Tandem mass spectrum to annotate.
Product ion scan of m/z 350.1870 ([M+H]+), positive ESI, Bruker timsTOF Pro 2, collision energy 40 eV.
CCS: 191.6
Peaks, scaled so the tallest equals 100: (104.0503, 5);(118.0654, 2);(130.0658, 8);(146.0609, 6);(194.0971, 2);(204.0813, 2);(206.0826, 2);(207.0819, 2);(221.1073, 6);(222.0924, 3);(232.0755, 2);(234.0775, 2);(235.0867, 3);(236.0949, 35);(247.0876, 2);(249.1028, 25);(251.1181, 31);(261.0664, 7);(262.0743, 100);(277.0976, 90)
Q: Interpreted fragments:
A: 277.0976 C17H13N2O2+, 262.0743 C16H10N2O2+, 261.0664 C16H9N2O2+, 251.1181 C16H15N2O+, 249.1028 C16H13N2O+, 236.0949 C15H12N2O+, 235.0867 C15H11N2O+, 221.1073 C15H13N2+
Q: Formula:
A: C21H23N3O2
Q: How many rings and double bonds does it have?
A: 12
Q: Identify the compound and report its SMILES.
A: CCC(C)NC(=O)c1cn(-c2ccccc2)nc1-c1ccccc1OC
Q: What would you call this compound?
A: N-(butan-2-yl)-3-(2-methoxyphenyl)-1-phenyl-1H-pyrazole-4-carboxamide
